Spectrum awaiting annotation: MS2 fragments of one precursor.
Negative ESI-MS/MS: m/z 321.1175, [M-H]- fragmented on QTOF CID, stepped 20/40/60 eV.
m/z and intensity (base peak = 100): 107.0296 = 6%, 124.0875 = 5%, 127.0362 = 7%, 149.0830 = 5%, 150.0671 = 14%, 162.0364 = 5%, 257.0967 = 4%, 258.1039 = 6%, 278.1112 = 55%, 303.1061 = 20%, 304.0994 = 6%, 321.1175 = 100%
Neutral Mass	322.1241
Precursor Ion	C15H15F2N4O2-
Fragments	303.1061 C15H13F2N4O-, 278.1112 C14H14F2N3O-, 150.0671 C7H8N3O-
Neutral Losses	H2O (water) to 303.1061; CHNO (isocyanic acid) to 278.1112
Formula	C15H16F2N4O2
Rdbe	9
Groups	amide, benzene ring, pyrazole
Smiles	CC(C)c1n[nH]c(C(N)=O)c1NC(=O)c1cccc(C(F)F)c1
Name	4-[3-(difluoromethyl)benzamido]-3-(propan-2-yl)-1H-pyrazole-5-carboxamide
